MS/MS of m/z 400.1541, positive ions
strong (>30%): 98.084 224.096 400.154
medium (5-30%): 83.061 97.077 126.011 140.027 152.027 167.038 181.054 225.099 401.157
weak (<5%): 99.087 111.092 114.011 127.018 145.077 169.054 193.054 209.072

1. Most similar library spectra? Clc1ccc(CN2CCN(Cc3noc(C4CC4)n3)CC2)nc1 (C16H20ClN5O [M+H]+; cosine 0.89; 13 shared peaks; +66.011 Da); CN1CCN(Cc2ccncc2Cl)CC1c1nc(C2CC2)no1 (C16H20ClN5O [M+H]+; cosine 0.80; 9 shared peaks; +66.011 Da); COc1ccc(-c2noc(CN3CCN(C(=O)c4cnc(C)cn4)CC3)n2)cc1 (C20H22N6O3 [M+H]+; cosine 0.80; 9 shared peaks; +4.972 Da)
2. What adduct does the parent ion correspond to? [M+H]+
3. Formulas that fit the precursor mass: C20H22ClN5O2 (+1.6 ppm), C14H23F6NO5 (-3.1 ppm), C18H18F5N5 (-3.5 ppm); 119 CHNOPSFCl formulas within 10 ppm
4. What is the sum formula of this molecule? C20H22ClN5O2
5. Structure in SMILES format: COc1ccc(-c2noc(CN3CCN(Cc4ncccc4Cl)CC3)n2)cc1
6. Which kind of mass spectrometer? Bruker timsTOF Pro 2
7. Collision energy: 20/40/60 eV combined
8. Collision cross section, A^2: 200.4
